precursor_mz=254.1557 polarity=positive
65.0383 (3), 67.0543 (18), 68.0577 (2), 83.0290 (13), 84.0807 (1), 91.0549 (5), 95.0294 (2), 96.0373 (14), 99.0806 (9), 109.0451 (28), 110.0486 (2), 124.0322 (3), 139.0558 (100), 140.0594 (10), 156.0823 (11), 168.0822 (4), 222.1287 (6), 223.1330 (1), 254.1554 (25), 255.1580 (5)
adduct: [M+H]+
neutral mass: 253.1478
formula: C14H20FNO2
fragments: 222.1287 C13H17FNO+; 156.0823 C8H11FNO+; 139.0558 C8H8FO+; 109.0451 C7H6F+; 99.0806 C6H11O+; 96.0373 C6H5F+; 83.0290 C5H4F+; 67.0543 C5H7+
diagnostic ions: 109.0451 = fluorobenzyl
groups: methoxy, secondary amine, benzene ring, aryl fluoride
name: N-[(2-fluoro-5-methoxyphenyl)methyl]-1-(methoxymethyl)cyclobutan-1-amine
smiles: c1c(OC)ccc(F)c1CNC1(COC)CCC1
instrument: Bruker timsTOF Pro 2
collision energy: stepped 20/40/60 eV
ccs: 157.3
